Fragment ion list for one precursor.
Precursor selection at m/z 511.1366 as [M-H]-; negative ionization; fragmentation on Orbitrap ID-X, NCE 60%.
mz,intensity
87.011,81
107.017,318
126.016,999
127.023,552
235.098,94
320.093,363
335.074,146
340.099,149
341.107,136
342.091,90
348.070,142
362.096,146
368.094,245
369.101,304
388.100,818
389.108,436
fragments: 335.074 C21H8FN4-, 126.016 C6H2F2N-, 107.017 C3H7O2S-
formula: C24H22F2N6O3S
groups: ketone, aniline nitrogen, sulfonamide, benzene ring, pyridine, pyrimidine, aryl fluoride
smiles: CCN(C)S(=O)(=O)Nc1ccc(F)c(C(=O)c2c[nH]c3ncc(-c4cnc(C5CC5)nc4)cc23)c1F
